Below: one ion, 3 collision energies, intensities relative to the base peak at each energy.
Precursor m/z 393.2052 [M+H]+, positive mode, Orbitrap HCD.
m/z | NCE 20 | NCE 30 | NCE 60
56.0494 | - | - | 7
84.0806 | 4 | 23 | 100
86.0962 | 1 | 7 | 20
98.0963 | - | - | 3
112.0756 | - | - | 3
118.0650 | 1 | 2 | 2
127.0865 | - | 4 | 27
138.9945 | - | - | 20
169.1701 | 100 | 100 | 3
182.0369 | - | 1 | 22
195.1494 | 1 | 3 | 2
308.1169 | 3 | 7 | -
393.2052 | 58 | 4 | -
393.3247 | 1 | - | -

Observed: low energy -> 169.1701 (C10H21N2+) base peak; high energy -> 84.0806 (C5H10N+) base peak.
{"formula": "C20H29ClN4O2", "smiles": "O=C(NCCNC(=O)N1CCCC1CN1CCCCC1)c1ccccc1Cl"}
